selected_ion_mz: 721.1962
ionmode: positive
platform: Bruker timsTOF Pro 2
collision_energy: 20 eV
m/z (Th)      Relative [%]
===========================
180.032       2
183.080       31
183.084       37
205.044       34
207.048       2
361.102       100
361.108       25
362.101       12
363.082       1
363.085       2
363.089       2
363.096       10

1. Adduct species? [2M+H]+
2. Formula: C18H17FN2O3S
3. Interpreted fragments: 361.102 C18H18FN2O3S+
4. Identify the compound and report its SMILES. COc1cc(F)c(C(C)NC(=O)c2ccc3ncsc3c2)cc1OC
